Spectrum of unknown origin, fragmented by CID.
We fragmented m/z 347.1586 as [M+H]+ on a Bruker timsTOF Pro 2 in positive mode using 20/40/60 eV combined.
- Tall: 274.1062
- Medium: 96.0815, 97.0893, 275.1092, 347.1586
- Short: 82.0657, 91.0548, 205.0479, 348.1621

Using [M+H]+, the arithmetic 347.1586 - 1.0073 gives 346.1513 Da for M.
67 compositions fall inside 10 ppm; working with C16H21F3N2O3 (+2.6 ppm; RDBE 6).
How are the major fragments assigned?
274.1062 C13H15F3NO2+, loss of C3H7NO
97.0893 C6H11N+, loss of C10H11F3NO3
96.0815 C6H10N+, loss of C10H12F3NO3
For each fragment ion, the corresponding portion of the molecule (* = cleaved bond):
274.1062 *C1CCCN1CCOc1ccc(OC(F)(F)F)cc1
97.0893 *CCN1CCCC1*
96.0815 *CCN1CCCC1*
Taken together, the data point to CN(C)C(=O)C1CCCN1CCOc1ccc(OC(F)(F)F)cc1 (C16H21F3N2O3).
